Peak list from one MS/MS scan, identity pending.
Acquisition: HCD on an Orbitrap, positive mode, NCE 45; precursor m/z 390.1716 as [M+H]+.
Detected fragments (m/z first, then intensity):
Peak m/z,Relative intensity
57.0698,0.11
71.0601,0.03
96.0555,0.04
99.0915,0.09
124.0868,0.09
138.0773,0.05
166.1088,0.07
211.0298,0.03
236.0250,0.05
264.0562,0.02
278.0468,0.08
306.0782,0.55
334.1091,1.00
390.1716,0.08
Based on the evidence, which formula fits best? C14H21F6N5O
Structural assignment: CCC(C)Nc1nc(OC(C(F)(F)F)C(F)(F)F)nc(N(CC)CC)n1
Proper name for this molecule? N~2~-(sec-butyl)-N~4~,N~4~-diethyl-6-[2,2,2-trifluoro-1-(trifluoromethyl)ethoxy]-1,3,5-triazine-2,4-diamine
